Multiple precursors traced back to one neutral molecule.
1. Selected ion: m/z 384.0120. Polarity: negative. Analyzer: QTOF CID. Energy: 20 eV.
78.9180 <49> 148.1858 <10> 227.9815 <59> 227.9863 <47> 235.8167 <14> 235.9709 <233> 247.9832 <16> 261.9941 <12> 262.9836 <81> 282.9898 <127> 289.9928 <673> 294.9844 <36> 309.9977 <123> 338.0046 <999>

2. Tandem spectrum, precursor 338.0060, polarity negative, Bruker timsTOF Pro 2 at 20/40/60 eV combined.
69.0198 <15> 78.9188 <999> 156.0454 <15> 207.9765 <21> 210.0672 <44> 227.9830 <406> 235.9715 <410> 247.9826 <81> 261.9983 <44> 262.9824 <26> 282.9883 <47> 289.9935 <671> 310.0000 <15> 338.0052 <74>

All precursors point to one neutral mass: 339.0138 from 384.0120 as [M+HCOO]-, 339.0133 from 338.0060 as [M-H]-.
Formula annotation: C12H11BrFN5O. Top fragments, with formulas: from the [M+HCOO]- precursor, 338.0046 C12H10BrFN5O-; 235.9709 C10H7BrNO-; 227.9815 C9H8BrFN-; 78.9180 Br-. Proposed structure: O=C(Cn1cnnn1)N1CCc2cc(Br)cc(F)c2C1.
